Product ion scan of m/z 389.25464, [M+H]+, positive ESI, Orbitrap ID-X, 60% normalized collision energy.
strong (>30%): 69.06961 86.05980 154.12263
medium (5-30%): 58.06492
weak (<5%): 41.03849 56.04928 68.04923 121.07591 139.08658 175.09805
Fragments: 154.12263 C9H16NO+, 86.05980 C4H8NO+, 69.06961 C5H9+, 58.06492 C3H8N+, 56.04928 C3H6N+
Formula: C21H32N4O3
Rdbe: 8
Groups: amide, tertiary amine, aniline nitrogen, pyridine, morpholine, pyrrolidine
Smiles: C(C1CCC1)N1CCOCC1C(=O)N1CCC(Oc2cccnc2N(C)C)C1
